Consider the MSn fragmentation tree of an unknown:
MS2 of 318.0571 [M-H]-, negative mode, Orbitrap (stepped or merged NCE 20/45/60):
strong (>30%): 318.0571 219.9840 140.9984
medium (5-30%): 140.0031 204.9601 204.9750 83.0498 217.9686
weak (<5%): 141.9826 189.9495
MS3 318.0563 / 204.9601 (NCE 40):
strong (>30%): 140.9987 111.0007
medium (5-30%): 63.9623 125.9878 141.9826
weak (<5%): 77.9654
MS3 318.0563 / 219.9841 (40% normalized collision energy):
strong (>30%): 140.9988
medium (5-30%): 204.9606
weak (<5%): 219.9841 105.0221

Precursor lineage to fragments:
C13H17ClNO4S-, minus C6H10O gives C7H7ClNO3S-
formula: C13H18ClNO4S
smiles: COc1ccc(S(=O)(=O)NCCC(O)C2CC2)cc1Cl
